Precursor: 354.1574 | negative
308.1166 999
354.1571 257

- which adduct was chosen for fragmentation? [M-H]-
- Calculate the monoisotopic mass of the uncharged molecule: 355.1644
- Formulas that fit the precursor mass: C18H21N5O3 (+0.7 ppm), C13H22ClN9O (+3.1 ppm), C11H26N5O6P (+7.3 ppm); 47 CHNOPSFCl formulas within 10 ppm
- Give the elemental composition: C18H21N5O3
- Record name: ethyl 2-butyl-4-{imidazo[1,2-a]pyridine-6-amido}-1H-imidazole-5-carboxylate
- Translate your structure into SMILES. CCCCc1nc(NC(=O)c2ccc3nccn3c2)c(C(=O)OCC)[nH]1
- MS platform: Bruker timsTOF Pro 2
- Energy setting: 20 eV
- Collision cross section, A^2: 207.8
